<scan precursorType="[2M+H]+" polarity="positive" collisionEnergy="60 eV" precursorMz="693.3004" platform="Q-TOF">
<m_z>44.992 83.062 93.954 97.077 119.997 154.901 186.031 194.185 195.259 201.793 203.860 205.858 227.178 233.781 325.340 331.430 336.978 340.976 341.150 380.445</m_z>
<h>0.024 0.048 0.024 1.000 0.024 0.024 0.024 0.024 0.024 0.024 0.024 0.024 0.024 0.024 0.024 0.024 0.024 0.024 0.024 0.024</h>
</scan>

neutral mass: 346.1463
formula: C17H22N4O2S
fragments: 97.077 C5H9N2+; 83.062 C4H7N2+
smiles: S(=O)(=O)(c1ccc(C=C)cc1)N1CCN(C)C(c2nccn2C)C1
